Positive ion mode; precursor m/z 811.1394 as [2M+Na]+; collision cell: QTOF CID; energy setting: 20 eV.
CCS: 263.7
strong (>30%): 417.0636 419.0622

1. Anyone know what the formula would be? C18H19ClN2O4S
